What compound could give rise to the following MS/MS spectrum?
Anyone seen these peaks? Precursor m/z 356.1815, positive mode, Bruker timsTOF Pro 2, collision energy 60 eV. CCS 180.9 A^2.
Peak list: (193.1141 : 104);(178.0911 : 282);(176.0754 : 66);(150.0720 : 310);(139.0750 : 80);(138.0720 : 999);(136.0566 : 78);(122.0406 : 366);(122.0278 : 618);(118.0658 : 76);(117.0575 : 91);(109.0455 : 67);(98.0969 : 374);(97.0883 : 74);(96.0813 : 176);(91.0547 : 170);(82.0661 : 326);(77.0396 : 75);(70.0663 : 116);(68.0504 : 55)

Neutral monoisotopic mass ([M+H]+): 356.1815 - 1.0073 = 355.1742 Da
45 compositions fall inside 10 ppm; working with C17H26FN3O2S (+3.5 ppm; RDBE 6).
Product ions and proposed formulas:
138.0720 C8H9FN+, loss of C9H18N2O2S
122.0406 C7H5FN+, loss of C10H22N2O2S
122.0278 C3H8NO2S+, loss of C14H19FN2
98.0969 C6H12N+, loss of C11H15FN2O2S
82.0661 C5H8N+, loss of C12H19FN2O2S
We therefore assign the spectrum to CS(=O)(=O)N1CCCC(CN2CCN(c3ccccc3F)CC2)C1, a compound of formula C17H26FN3O2S.
Mirror-image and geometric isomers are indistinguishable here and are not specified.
